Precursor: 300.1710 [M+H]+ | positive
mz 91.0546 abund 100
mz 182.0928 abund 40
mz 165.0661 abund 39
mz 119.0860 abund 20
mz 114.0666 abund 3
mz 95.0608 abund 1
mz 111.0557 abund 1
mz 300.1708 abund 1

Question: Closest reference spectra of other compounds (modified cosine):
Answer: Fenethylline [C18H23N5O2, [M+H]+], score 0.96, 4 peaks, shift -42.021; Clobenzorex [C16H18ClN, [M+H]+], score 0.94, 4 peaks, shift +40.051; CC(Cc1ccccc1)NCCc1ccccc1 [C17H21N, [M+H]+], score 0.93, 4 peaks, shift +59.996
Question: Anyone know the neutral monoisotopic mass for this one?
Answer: 299.1634
Question: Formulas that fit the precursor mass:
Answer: C10H21N9S (-1.1 ppm), C17H21N3O2 (+1.2 ppm), C14H25ClF3N (+3.2 ppm), C12H22ClN7 (+4.0 ppm), C10H26N3O5P (+9.1 ppm); 22 CHNOPSFCl formulas within 10 ppm
Question: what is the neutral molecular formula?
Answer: C17H21N3O2
Question: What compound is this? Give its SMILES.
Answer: o1c(CCC(=O)NC(CC)c2ccccc2)nnc1C1CC1
Question: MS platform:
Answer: Bruker timsTOF Pro 2
Question: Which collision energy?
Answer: stepped 20/40/60 eV
Question: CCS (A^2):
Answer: 179.3
